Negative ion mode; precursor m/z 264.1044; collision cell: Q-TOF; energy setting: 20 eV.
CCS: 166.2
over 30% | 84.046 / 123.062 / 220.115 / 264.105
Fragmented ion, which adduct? [M-H]-. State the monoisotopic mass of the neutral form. 265.1114. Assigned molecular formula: C14H16FNO3. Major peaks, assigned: 220.115 C13H15FNO-; 123.062 C8H8F-; 84.046 C4H6NO-. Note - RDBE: 7. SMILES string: O=C(NCCc1ccc(F)cc1C)C1(C(=O)O)CC1.
